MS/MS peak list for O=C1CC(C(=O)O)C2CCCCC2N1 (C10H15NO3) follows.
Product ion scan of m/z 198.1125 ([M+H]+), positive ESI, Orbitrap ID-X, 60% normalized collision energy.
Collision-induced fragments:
Mass,int (%),Annotation
55.0176,14,C3H3O+
67.0539,100,C5H7+
79.0539,56,C6H7+
81.0695,51,C6H9+
91.0539,55,C7H7+
93.0695,77,C7H9+
95.0488,19,C6H7O+
107.0852,15,C8H11+
